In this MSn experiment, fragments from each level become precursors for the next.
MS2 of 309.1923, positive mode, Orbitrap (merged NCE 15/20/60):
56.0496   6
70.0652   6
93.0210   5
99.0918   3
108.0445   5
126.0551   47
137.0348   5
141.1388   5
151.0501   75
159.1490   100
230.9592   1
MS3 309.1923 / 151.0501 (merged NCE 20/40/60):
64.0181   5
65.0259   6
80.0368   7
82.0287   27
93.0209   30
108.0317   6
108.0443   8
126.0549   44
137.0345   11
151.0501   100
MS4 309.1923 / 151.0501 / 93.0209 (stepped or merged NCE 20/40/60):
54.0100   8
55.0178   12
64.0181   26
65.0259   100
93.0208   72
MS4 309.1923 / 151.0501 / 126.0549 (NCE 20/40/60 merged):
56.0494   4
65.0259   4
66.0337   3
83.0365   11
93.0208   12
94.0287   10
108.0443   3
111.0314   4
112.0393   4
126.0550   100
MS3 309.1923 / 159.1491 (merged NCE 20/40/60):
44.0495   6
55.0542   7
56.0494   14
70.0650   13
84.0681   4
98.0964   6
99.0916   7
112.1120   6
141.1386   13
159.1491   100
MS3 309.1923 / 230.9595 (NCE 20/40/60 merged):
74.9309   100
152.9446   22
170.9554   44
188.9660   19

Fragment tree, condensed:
C15H25N4O3+, minus C8H18N2O gives C7H7N2O2+, minus C2H4NO gives C5H3NO+
C15H25N4O3+, minus C7H6N2O2 gives C8H19N2O+
{"adduct": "[M+H]+", "formula": "C15H24N4O3", "smiles": "CCC(O)CN1CCN(C(=O)Nc2cccc(OC)n2)CC1"}
